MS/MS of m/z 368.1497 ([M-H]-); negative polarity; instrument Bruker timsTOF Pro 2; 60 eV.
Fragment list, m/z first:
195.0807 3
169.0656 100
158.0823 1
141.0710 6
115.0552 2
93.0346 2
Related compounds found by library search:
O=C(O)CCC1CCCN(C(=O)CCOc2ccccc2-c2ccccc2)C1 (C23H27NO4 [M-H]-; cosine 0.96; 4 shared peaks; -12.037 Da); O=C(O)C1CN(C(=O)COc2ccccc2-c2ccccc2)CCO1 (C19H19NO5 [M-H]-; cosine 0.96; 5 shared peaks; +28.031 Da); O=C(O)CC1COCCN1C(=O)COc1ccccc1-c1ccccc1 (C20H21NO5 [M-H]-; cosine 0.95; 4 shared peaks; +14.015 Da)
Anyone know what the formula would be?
C21H23NO5
Major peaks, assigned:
169.0656 C12H9O-; 141.0710 C11H9-
Structure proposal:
O=C(O)CN(C(=O)COc1ccccc1-c1ccccc1)C1CCOCC1
